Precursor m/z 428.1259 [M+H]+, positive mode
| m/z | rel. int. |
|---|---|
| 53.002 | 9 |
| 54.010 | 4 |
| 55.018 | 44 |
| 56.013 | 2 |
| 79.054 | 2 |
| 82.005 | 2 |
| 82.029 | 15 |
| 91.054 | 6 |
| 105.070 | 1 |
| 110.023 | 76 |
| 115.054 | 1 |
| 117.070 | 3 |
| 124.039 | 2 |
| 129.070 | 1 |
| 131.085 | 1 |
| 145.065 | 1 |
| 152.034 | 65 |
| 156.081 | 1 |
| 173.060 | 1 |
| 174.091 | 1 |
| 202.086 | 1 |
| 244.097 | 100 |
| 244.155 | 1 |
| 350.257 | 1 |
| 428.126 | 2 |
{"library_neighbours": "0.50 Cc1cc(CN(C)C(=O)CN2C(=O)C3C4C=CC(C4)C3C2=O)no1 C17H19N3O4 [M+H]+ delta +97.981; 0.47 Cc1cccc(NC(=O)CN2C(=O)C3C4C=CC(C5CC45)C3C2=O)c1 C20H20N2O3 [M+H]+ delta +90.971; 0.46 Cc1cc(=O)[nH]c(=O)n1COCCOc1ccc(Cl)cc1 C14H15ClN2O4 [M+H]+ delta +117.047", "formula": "C23H22ClNO5", "fragments": "244.097 C14H14NO3+; 152.034 C7H6NO3+; 110.023 C5H4NO2+; 91.054 C7H7+; 82.029 C4H4NO+; 55.018 C3H3O+; 54.010 C3H2O+; 53.002 C3HO+", "smiles": "CC(OC(=O)CCN1C(=O)C2C3C=CC(C4CC34)C2C1=O)C(=O)c1cccc(Cl)c1", "instrument": "Orbitrap ID-X, MSn scans merged into one pseudo-MS2", "collision_energy": "stepped or merged NCE 15/20/40/60"}
